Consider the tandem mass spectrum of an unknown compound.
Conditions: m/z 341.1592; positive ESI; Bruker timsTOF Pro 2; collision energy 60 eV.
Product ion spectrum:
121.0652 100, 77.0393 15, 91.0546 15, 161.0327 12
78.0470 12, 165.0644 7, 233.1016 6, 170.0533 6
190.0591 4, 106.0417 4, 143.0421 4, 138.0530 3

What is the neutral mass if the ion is [M+H]+? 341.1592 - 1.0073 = 340.1519 Da.
Mass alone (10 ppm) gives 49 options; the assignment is C16H19F3N4O, error +2.4 ppm, RDBE 8.
Breaking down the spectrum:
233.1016 C9H12F3N4+, loss of C7H8O
190.0591 C7H7F3N3+, loss of C9H13NO
161.0327 C6H4F3N2+, loss of C10H16N2O
121.0652 C8H9O+, loss of C8H11F3N4; methoxybenzyl
91.0546 C7H7+, loss of C9H13F3N4O; benzyl/tropylium
Which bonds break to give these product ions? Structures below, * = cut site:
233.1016 *CN(C)c1nc(N(C)C)cc(C(F)(F)F)n1
190.0591 *c1nc(N(C)C)cc(C(F)(F)F)n1
121.0652 *Cc1ccc(OC)cc1
91.0546 *Cc1ccc(*)cc1
Output: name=N2-[(4-methoxyphenyl)methyl]-N2,N4,N4-trimethyl-6-(trifluoromethyl)pyrimidine-2,4-diamine; formula=C16H19F3N4O; smiles=COc1ccc(CN(C)c2nc(N(C)C)cc(C(F)(F)F)n2)cc1
